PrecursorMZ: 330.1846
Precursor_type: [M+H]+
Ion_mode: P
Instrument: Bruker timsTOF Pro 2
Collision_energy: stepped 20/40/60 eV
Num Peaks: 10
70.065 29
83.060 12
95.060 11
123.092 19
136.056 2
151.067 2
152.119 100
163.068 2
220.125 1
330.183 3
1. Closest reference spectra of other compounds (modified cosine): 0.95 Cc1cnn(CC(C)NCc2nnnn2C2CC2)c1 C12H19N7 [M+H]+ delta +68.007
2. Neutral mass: 329.1764
3. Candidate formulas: C13H29F2N3S2 (+0.7 ppm), C13H29FNO5P (+1.8 ppm), C16H20FN7 (+2.7 ppm), C11H23N9OS (+8.2 ppm); 33 CHNOPSFCl formulas within 10 ppm
4. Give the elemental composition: C16H20FN7
5. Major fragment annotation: 152.119 C8H14N3+; 123.092 C7H11N2+; 95.060 C5H7N2+; 83.060 C4H7N2+; 70.065 C4H8N+
6. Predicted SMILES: Cc1ccc(F)c(-n2nnnc2CNC(C)Cn2cc(C)cn2)c1
7. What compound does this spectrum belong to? {[1-(2-fluoro-5-methylphenyl)-1H-1,2,3,4-tetrazol-5-yl]methyl}[1-(4-methyl-1H-pyrazol-1-yl)propan-2-yl]amine
